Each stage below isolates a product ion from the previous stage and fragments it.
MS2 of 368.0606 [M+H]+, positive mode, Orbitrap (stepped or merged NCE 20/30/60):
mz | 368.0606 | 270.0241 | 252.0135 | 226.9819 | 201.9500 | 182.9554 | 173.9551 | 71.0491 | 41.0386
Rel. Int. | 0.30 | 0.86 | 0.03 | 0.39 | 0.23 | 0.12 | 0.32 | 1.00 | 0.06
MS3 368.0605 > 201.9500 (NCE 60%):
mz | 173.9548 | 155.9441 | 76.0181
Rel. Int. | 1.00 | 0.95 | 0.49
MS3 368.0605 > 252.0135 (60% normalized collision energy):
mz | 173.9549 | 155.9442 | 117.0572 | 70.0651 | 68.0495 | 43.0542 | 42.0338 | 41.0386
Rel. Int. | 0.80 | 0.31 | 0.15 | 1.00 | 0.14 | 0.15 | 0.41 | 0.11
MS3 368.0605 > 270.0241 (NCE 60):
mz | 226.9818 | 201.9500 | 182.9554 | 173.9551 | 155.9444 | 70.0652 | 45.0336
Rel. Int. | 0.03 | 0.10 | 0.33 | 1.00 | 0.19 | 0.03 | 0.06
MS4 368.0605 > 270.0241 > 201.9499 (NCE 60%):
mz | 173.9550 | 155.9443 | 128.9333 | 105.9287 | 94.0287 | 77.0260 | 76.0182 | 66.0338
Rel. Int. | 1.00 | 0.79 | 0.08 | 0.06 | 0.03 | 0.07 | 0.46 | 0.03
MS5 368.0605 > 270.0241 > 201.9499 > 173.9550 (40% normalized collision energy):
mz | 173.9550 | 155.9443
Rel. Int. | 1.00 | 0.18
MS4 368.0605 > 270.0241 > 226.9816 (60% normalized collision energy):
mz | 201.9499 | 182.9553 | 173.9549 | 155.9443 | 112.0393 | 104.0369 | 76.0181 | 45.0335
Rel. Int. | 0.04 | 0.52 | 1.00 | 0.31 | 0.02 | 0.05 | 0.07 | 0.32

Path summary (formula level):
C15H19BrN3O3+ -(C5H8O3)-> C10H11BrN3+
C15H19BrN3O3+ -(C5H6O2)-> C10H13BrN3O+ -(C2H5N)-> C8H8BrN2O+
Which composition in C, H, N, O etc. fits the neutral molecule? C15H18BrN3O3. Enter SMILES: N1(C(=O)c2ccc(Br)cn2)CCN(C(=O)C2CCCO2)CC1.
